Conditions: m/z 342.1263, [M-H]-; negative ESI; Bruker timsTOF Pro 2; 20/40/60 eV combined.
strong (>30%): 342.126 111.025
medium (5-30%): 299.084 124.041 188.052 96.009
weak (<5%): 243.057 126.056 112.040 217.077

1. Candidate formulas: C20H22ClNO2 (-1.0 ppm), C18H18FN3O3 (+1.0 ppm), C14H17N9S (+2.4 ppm), C16H15F2N7 (-6.2 ppm), C12H27Cl2N5S (-8.3 ppm); 57 CHNOPSFCl formulas within 10 ppm
2. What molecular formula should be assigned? C18H18FN3O3
3. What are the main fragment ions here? 299.084 C16H12FN2O3-; 124.041 C6H6NO2-; 111.025 C6H4FO-
4. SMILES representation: c1cc(F)ccc1Oc1cc(CNC(=O)C2CC(=O)N(C)C2)ccn1
